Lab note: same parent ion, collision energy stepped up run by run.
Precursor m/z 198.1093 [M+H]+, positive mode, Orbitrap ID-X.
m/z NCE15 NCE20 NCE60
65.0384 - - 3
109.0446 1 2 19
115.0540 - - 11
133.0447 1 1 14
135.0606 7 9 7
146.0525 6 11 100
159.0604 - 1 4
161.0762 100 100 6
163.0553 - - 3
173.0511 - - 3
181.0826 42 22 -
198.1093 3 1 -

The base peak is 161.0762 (C11H10F+) when the collision energy is low and 146.0525 (C10H7F+) when it is high.
Question: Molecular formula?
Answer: C11H13F2N
Question: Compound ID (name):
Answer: Mofegiline
Question: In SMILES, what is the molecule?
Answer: NCC(=CF)CCc1ccc(F)cc1
